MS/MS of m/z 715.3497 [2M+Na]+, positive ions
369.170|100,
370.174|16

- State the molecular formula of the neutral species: C18H23FN4O2
- Which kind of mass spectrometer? Bruker timsTOF Pro 2
- Collision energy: 60 eV
- CCS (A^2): 258.4
